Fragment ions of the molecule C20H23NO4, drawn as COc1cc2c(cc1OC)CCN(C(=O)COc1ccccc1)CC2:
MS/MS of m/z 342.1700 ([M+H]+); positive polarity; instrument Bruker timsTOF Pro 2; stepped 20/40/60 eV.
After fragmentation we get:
intense: 342.1706
moderate: 192.1023 / 220.1335 / 77.0388 / 206.1174 / 177.0880 / 107.0493 / 190.0966 / 208.1333 / 175.0754 / 147.0799 / 146.0727
Ion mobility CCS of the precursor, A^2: 176.7
